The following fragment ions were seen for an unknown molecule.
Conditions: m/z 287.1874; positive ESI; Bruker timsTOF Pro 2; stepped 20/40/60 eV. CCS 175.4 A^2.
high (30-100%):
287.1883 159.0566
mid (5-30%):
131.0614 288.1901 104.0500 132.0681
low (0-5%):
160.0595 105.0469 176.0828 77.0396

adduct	[M+H]+
formula	C16H22N4O
groups	amide; secondary amine; pyridine; piperidine; imidazole
smiles	Cc1cnc2cc(C(=O)NCC3(C)CCCNC3)ccn12
